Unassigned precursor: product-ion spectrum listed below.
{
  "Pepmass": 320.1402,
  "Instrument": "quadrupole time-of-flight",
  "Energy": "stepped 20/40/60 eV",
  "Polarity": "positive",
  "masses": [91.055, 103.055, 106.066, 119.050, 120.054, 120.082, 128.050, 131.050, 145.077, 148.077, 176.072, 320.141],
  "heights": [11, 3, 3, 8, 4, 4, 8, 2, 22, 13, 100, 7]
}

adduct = [M+H]+
formula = C19H17N3O2
smiles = CC(Nc1ccc2ccccc2n1)c1ccc2c(c1)NC(=O)CO2
